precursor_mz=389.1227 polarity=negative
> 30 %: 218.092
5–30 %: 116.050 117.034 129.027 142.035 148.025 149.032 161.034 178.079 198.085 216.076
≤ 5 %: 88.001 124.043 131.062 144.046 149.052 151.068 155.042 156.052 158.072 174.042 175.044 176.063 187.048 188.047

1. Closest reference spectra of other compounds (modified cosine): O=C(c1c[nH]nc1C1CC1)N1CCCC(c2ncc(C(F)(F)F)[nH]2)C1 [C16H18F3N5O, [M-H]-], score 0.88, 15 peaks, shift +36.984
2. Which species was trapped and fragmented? [M-H]-
3. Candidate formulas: C17H28ClN2O2PS (+0.5 ppm), C19H17F3N4O2 (-1.0 ppm), C11H18F4N6O5 (+6.4 ppm); 146 CHNOPSFCl formulas within 10 ppm
4. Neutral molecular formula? C19H17F3N4O2
5. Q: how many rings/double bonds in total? 12
6. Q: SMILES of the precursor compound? O=C(c1ocnc1-c1ccccc1)N1CCCC(c2ncc(C(F)(F)F)[nH]2)C1
7. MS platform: Bruker timsTOF Pro 2
8. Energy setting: 60 eV
9. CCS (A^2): 188.7
